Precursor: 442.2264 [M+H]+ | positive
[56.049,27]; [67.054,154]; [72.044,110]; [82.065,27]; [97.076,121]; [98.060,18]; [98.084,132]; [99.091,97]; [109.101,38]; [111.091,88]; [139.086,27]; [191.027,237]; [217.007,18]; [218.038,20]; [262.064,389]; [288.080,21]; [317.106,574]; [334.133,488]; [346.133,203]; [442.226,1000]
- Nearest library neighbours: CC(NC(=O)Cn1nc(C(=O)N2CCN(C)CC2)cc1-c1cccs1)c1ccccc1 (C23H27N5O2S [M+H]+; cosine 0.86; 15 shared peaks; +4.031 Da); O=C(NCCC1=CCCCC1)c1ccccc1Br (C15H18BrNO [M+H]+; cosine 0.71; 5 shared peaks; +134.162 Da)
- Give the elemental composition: C23H31N5O2S
- SMILES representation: CN1CCN(C(=O)c2cc(-c3cccs3)n(CC(=O)NCCC3=CCCCC3)n2)CC1
- Instrument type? Orbitrap ID-X
- Which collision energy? stepped or merged NCE 20/30/60
